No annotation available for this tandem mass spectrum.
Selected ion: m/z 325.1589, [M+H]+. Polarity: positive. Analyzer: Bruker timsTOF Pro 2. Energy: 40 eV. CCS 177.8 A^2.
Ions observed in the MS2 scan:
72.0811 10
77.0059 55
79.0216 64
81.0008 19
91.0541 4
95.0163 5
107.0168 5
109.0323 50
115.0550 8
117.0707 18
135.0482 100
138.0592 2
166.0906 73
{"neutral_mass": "324.1508", "precursor_ion": "C16H25N2O3S+", "fragments": "166.0906 C6H16NO2S+, 135.0482 C5H11O2S+, 117.0707 C9H9+, 109.0323 C3H9O2S+, 81.0008 CH5O2S+, 79.0216 C2H7OS+, 77.0059 C2H5OS+, 72.0811 C4H10N+", "diagnostic_ions": "91.0541 = benzyl/tropylium", "formula": "C16H24N2O3S", "rdbe": "6", "groups": "urea; benzene ring", "smiles": "C1C(NC(=O)N(C)C(C)CS(=O)(=O)CC)C1c1ccccc1"}
